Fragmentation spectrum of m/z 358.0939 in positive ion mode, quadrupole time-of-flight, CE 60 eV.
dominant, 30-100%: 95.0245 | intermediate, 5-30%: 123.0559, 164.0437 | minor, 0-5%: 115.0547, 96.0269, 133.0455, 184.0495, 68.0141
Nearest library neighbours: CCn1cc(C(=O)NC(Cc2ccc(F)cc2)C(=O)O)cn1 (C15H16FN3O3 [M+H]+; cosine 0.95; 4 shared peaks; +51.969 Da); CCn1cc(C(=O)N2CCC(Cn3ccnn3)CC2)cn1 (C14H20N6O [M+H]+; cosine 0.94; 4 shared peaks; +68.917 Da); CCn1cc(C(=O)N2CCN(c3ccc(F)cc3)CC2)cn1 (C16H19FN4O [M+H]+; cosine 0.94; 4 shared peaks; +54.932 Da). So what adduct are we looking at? [M+H]+. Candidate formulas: C15H20Cl2F3NO (-2.2 ppm), C16H15ClF3N3O (+2.9 ppm), C15H15F3N3O2P (+3.4 ppm), C17H21Cl2NO3 (-9.0 ppm); 101 CHNOPSFCl formulas within 10 ppm. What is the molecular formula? C16H15ClF3N3O. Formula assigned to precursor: C16H16ClF3N3O+. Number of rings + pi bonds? 9. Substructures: amide, benzene ring, pyrazole, trifluoromethyl, aryl chloride. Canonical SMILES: CCn1cc(C(=O)NC2(c3cc(C(F)(F)F)ccc3Cl)CC2)cn1. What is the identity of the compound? N-{1-[2-chloro-5-(trifluoromethyl)phenyl]cyclopropyl}-1-ethyl-1H-pyrazole-4-carboxamide.
